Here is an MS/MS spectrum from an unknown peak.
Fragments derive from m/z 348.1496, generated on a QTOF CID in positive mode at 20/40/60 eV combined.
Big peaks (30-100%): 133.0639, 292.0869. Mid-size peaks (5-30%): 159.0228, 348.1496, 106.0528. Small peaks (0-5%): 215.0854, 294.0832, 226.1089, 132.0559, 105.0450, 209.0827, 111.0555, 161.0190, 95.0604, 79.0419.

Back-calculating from [M+H]+, 348.1496 - 1.0073 yields a neutral mass of 347.1423 Da.
Accurate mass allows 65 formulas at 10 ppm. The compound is C16H21N5O2S (+2.1 ppm, 9 rings plus double bonds).
Reading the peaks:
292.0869 C12H14N5O2S+, loss of butene (C4H8)
215.0854 C9H15N2O2S+, loss of C7H7N3
Result: N-(1H-1,3-benzodiazol-4-yl)-1-tert-butyl-3,5-dimethyl-1H-pyrazole-4-sulfonamide | C16H21N5O2S | Cc1nn(C(C)(C)C)c(C)c1S(=O)(=O)Nc1cccc2[nH]cnc12
Be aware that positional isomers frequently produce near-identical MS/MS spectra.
